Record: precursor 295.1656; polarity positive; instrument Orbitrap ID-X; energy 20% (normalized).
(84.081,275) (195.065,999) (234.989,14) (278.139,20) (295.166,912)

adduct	[M+H]+
formula	C15H22N2O4
fragments	195.065 C10H11O4+; 84.081 C5H10N+
class	Benzenoids > Phenol ethers > Anisoles
groups	amide, methoxy, secondary amine, benzene ring, piperidine
smiles	COc1cc(C(=O)NC2CCCNC2)cc(OC)c1OC
name	troxipide
